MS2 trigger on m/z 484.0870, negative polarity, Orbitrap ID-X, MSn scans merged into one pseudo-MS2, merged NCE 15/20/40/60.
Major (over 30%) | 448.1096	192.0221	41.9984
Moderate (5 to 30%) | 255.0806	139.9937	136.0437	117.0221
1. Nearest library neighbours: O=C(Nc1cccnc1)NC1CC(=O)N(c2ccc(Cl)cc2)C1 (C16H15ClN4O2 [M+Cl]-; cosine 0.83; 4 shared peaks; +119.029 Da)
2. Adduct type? [M+Cl]-
3. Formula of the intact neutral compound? C21H24ClN3O4S
4. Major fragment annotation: 448.1096 C21H23ClN3O4S-, 192.0221 C10H7ClNO-, 41.9984 CNO-
5. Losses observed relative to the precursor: ClH (hydrogen chloride) to 448.1096
6. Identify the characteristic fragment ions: 41.9984 = cyanate
7. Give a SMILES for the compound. CCN(CC)S(=O)(=O)c1ccc(C(=O)NC2CC(=O)N(c3ccc(Cl)cc3)C2)cc1
